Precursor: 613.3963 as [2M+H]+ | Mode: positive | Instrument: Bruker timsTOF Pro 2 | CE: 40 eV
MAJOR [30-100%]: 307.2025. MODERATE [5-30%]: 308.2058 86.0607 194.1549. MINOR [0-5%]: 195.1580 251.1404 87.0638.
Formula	C17H26N2O3
Fragments	307.2025 C17H27N2O3+; 194.1549 C12H20NO+; 86.0607 C4H8NO+
Smiles	c1cc(OCCNC(=O)C2CC(O)CN2)ccc1C(C)(C)C
Name	N-[2-(4-tert-butylphenoxy)ethyl]-4-hydroxypyrrolidine-2-carboxamide
